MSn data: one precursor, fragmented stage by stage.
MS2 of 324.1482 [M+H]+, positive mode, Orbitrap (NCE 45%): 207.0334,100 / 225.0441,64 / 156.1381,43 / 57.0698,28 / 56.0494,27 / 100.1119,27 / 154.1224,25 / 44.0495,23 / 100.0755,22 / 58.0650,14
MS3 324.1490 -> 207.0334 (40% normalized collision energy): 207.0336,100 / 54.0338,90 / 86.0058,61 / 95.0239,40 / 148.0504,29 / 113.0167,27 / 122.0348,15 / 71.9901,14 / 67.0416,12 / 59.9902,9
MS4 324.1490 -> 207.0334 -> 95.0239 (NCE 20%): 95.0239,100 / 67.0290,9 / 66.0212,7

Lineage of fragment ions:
C14H22N5O2S+ -(C6H15NO)-> C8H7N4OS+
Formula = C14H21N5O2S
Smiles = CC(C)CN1CCOC(CNc2nnc(-c3ccon3)s2)C1
